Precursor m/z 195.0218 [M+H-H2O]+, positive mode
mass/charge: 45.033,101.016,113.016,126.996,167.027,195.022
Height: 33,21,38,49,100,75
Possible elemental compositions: C7H10ClFO4 (-0.4 ppm), C6H10F2N2S2 (-1.2 ppm), C8H8N2O3S (-2.2 ppm); 8 CHNOPSFCl formulas within 5 ppm. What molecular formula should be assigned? C8H8N2O3S. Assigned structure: N1(c2nccs2)CC(C(=O)O)CC1=O. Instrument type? Orbitrap ID-X. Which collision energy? NCE 30%.
